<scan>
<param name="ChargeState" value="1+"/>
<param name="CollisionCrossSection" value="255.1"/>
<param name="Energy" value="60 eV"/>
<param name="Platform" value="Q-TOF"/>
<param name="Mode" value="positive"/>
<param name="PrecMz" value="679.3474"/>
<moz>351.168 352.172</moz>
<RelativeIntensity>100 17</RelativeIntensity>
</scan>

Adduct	[2M+Na]+
Formula	C19H24N2O3
Fragments	351.168 C19H24N2NaO3+
